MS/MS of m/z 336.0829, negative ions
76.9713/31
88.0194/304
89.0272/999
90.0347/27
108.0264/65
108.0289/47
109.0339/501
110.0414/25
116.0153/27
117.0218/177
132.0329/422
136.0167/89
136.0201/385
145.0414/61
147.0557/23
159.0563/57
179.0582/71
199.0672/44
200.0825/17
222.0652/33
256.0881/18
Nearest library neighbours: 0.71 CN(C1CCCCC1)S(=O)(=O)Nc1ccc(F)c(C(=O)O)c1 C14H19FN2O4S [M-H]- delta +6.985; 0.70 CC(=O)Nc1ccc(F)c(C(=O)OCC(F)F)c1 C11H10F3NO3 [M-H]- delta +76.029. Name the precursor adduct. [M-H]-. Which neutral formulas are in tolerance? C15H16FN3O3S (+1.6 ppm), C10H11N9O5 (+5.5 ppm), C20H16ClNO2 (+9.6 ppm); 83 CHNOPSFCl formulas within 10 ppm. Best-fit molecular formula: C15H16FN3O3S. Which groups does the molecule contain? amide, aniline nitrogen, sulfonamide, benzene ring, pyridine, aryl fluoride. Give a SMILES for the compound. CN(Cc1ccncc1)C(=O)c1ccc(F)c(NS(C)(=O)=O)c1. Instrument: Bruker timsTOF Pro 2. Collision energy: 60 eV. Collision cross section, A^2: 178.0.
